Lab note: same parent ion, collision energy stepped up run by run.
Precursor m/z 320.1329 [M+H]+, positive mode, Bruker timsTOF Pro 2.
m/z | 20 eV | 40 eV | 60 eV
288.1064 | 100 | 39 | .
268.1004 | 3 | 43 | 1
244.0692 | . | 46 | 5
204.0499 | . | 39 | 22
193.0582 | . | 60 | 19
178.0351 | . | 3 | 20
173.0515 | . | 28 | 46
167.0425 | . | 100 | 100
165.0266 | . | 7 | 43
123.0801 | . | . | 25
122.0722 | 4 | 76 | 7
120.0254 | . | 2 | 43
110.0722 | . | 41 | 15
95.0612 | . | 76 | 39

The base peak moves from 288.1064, C14H12F2N5+, at the lowest energy to 167.0425, C8H5F2N2+, at the highest.
formula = C15H15F2N5O
smiles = COCc1nc2n(n1)CC(Nc1c(F)cc(C#N)cc1F)CC2
